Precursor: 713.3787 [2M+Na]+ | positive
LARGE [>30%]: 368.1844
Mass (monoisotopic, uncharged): 345.1940
Composition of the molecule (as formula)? C20H27NO4
Annotated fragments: 368.1844 C20H27NNaO4+
MS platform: Bruker timsTOF Pro 2
Energy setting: 20 eV
CCS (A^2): 272.1
